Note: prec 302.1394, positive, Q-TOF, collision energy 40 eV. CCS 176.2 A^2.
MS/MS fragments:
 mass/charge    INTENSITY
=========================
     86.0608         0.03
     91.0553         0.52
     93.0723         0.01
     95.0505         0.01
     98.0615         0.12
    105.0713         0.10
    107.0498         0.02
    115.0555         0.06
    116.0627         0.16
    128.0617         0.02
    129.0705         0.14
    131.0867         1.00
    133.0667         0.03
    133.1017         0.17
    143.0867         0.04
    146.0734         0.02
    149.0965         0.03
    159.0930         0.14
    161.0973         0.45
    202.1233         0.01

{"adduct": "[M+H-NH3]+", "precursor_ion": "C17H20NO4+", "fragments": "161.0973 C11H13O+, 131.0867 C10H11+, 91.0553 C7H7+", "formula": "C17H22N2O4", "groups": "amide, alcohol, benzene ring", "smiles": "OC1CC(NC(=O)COc2ccc3c(c2)CCCC3)(C(N)=O)C1", "name": "(1s,3s)-3-hydroxy-1-[2-(5,6,7,8-tetrahydronaphthalen-2-yloxy)acetamido]cyclobutane-1-carboxamide"}
